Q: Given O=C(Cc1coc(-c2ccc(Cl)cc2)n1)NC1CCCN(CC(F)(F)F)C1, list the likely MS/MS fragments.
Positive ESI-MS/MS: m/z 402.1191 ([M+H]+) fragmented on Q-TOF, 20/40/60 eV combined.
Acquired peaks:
110.022,9; 112.037,5; 137.016,10; 138.053,12; 138.997,2; 164.027,2; 166.085,100; 183.111,4; 192.022,3; 220.017,20; 303.090,3; 402.120,99.
